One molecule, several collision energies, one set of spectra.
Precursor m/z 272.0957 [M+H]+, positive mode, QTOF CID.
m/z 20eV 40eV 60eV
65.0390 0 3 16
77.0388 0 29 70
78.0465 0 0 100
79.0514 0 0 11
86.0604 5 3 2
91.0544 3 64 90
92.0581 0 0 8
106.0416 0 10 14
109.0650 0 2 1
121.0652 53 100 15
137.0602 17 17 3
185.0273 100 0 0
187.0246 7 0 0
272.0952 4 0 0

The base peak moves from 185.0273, C8H9O3S+, at the lowest energy to 78.0465, C6H6+, at the highest.
Fragments	185.0273 C8H9O3S+; 121.0652 C8H9O+; 106.0416 C7H6O+; 91.0544 C7H7+; 78.0465 C6H6+; 77.0388 C6H5+
Formula	C12H17NO4S
Smiles	c1c(OC)ccc(S(=O)(=O)N2CCOCC2)c1C
